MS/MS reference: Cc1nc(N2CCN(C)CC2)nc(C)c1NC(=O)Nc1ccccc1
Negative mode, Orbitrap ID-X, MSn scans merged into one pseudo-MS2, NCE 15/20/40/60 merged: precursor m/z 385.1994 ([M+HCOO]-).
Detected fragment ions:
+++ [> 30 %]: 92.0504 [C6H6N-]; 220.1564 [C11H18N5-]; 339.1928 [C18H23N6O-]; 246.1359 [C12H16N5O-]
++ [5–30 %]: 162.0911 [C8H10N4-]; 175.0625 [C8H7N4O-]; 136.0755 [C6H8N4-]; 149.0833 [C7H9N4-]; 187.0625 [C9H7N4O-]; 176.0942 [C8H10N5-]
+ [≤ 5 %]: 162.0547 [C7H6N4O-]; 44.9977; 163.0990 [C8H11N4-]; 202.0735
